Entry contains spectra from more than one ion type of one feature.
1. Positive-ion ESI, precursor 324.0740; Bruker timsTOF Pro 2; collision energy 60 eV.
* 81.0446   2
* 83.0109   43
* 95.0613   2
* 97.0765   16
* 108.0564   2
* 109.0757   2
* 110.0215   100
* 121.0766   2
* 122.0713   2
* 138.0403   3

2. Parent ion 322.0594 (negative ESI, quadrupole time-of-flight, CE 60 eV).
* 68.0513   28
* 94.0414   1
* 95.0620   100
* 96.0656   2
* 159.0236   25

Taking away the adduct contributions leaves 323.0667 from 324.0740 as [M+H]+, 323.0667 from 322.0594 as [M-H]-.
{"formula": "C10H12F3N5O2S", "fragments": "from the [M+H]+ precursor, 97.0765 C5H9N2+; 83.0109 C2H2F3+", "smiles": "Cn1ncc(C)c1S(=O)(=O)Nc1cnn(CC(F)(F)F)c1"}
